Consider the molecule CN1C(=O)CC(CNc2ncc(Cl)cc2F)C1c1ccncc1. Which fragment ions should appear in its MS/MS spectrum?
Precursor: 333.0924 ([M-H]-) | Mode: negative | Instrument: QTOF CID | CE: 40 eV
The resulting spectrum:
      m/z Rel. Int.       ion
  118.065         2    C8H8N-
  118.068         5
  144.998       100 C5H3ClFN2-
  158.049         6
  256.065         4 C14H11ClN3-
  298.061         3 C15H11ClN4O-
CCS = 177.2
